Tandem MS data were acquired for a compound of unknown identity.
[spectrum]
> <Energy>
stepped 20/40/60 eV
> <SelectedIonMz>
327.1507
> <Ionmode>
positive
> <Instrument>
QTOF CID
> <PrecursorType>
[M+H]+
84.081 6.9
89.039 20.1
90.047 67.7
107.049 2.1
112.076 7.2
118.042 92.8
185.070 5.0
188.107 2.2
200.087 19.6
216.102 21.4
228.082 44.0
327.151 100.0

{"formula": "C19H19FN2O2", "smiles": "O=C(Nc1ccc(F)cc1)c1ccc(CN2CCCCC2=O)cc1", "name": "N-(4-fluorophenyl)-4-[(2-oxopiperidin-1-yl)methyl]benzamide"}
